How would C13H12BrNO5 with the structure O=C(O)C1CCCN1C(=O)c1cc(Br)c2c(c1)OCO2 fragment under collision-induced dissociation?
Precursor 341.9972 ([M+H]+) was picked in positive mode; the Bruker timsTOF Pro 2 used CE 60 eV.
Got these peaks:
strong (>30%): 198.940 [C7H4BrO2+] 142.950 [C5H4Br+]
medium (5-30%): 226.935 [C8H4BrO3+] 116.934
weak (<5%): 168.929 [C6H2BrO+] 92.934 92.026 [C6H4O+]
